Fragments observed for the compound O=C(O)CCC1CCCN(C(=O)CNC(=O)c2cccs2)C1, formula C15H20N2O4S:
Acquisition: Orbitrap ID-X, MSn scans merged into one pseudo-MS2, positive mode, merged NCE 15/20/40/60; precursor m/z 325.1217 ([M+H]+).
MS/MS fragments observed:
55.054:4 67.054:5 79.054:6 80.049:7 81.057:6 81.070:9 95.085:7 96.081:57 110.990:52 140.016:3 140.107:13 158.117:100 168.011:11 325.122:4
